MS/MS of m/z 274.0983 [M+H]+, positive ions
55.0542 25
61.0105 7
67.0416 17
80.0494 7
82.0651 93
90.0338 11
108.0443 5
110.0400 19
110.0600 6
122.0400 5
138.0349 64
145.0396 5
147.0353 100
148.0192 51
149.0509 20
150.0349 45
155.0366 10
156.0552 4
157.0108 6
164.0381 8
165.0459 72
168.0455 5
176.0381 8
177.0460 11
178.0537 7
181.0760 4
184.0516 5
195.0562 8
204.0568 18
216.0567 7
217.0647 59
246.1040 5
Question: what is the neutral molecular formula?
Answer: C14H12FN3O2
Question: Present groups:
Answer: benzene ring, pyrimidine, aryl fluoride
Question: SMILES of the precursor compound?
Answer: n1c(-c2nc3cccc(F)c3c(=O)[nH]2)coc1CCC
Question: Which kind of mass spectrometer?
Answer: Orbitrap ID-X
Question: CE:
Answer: NCE 60%
